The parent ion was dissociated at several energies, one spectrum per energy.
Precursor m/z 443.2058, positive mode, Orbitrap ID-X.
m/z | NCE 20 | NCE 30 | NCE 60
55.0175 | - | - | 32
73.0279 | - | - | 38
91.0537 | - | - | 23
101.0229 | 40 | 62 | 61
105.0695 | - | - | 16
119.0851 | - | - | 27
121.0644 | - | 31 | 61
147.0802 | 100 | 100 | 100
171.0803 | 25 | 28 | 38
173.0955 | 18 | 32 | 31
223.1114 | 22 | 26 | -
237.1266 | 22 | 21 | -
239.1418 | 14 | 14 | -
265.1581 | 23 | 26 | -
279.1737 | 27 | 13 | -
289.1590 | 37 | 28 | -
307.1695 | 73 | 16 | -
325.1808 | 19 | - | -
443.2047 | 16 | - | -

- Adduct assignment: [M+H-H2O]+
- Peak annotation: 325.1808 C21H25O3+; 307.1695 C21H23O2+; 289.1590 C21H21O+; 279.1737 C20H23O+; 265.1581 C19H21O+; 239.1418 C17H19O+; 237.1266 C17H17O+; 223.1114 C16H15O+
- What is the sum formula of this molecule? C25H32O8
- SMILES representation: CC12C=CC(=O)C=C1CCC1C2C(O)CC2(C)C1CCC2(O)C(=O)COC(=O)CCC(=O)O
- Assigned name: Prednisolone hemisuccinate
